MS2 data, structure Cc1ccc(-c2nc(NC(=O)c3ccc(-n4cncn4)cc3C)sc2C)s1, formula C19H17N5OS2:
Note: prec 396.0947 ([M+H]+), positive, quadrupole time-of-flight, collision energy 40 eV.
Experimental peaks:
dominant (over 30%) at m/z 186.0668 [C10H8N3O+].
intermediate (5 to 30%) at m/z 159.0561; 132.0454 [C8H6NO+]; 158.0722 [C9H8N3+].
minor (up to 5%) at m/z 104.0501 [C7H6N+]; 131.0610.
